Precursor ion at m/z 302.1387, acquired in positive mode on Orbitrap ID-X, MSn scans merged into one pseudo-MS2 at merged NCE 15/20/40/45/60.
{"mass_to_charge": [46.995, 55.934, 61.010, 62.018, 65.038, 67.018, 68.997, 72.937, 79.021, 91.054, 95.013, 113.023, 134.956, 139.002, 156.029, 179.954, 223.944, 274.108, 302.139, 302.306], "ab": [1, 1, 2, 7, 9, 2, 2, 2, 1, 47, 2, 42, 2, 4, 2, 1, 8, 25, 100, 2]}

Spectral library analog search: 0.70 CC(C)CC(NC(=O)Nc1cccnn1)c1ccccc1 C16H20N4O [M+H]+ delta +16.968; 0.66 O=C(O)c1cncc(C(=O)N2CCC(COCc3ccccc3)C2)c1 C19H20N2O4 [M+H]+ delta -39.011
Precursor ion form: [M+H]+
Exact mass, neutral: 301.1314
Candidate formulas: C17H19NO4 (+0.1 ppm), C12H22F3NO2S (-3.0 ppm), C18H20FNS (+4.6 ppm); 16 CHNOPSFCl formulas within 5 ppm
What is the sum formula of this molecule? C17H19NO4
Are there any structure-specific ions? 91.054 = benzyl/tropylium
Degrees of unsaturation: 9
Please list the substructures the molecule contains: amide; benzene ring
Give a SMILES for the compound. CCOc1coc(C(=O)NCCCc2ccccc2)cc1=O
